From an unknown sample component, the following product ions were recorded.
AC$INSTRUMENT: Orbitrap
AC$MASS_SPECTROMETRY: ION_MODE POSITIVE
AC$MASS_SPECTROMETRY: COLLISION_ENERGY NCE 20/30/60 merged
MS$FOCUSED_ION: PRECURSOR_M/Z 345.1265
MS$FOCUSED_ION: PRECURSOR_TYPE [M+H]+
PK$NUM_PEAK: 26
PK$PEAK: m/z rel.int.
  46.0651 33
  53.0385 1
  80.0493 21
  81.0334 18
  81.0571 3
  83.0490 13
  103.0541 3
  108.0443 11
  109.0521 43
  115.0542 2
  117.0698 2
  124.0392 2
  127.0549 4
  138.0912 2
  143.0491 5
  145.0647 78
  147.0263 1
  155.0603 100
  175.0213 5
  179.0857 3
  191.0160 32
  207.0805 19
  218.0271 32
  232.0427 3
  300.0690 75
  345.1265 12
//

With [M+H]+ as the ion type, we get M = 345.1265 - 1.0073 = 344.1192.
Of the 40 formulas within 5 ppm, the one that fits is C18H20N2O3S (-0.7 ppm, RDBE 10).
Subformula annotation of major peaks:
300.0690 C16H14NO3S+, loss of dimethylamine or ethylamine (C2H7N)
218.0271 C11H8NO2S+, loss of C7H13NO
191.0160 C10H7O2S+, loss of C8H14N2O
109.0521 C6H7NO+, loss of C12H14NO2S
46.0651 C2H8N+, loss of C16H13NO3S
This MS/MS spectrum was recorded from CN(C)C(CNS(=O)(=O)c1ccc2ccccc2c1)c1ccco1, which has the formula C18H20N2O3S.
